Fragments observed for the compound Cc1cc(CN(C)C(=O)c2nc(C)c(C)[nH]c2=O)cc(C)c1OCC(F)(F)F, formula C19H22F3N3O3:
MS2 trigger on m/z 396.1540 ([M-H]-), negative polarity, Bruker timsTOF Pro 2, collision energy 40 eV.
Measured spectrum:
162.093 100
122.048 83 C6H6N2O-
298.121 76 C16H16N3O3-
148.077 71
280.110 27 C16H14N3O2-
123.056 15 C6H7N2O-
180.078 11 C8H10N3O2-
295.134 10
Ion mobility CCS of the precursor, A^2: 198.0
